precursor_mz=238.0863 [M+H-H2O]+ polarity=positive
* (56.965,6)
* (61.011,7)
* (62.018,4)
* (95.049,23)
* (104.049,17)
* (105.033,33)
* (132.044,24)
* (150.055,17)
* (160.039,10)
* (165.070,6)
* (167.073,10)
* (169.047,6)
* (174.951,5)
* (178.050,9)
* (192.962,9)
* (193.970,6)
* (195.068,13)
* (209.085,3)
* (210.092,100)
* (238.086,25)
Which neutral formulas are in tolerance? C15H13NO3 (+0.2 ppm), C6H15FN5O3P (-0.3 ppm), C10H14ClN5O (+3.5 ppm); 12 CHNOPSFCl formulas within 5 ppm
Neutral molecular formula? C15H13NO3
Looking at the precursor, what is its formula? C15H12NO2+
Fragment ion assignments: 210.092 C14H12NO+, 132.044 C8H6NO+, 105.033 C7H5O+
Which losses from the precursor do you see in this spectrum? CO (carbon monoxide) to 210.092
How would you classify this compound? Benzenoids > Benzene and substituted derivatives > Benzophenones
Structure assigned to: Amfenac
Which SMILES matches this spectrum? Nc1c(CC(=O)O)cccc1C(=O)c1ccccc1
MS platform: Orbitrap ID-X
Which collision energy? stepped or merged NCE 20/30/60
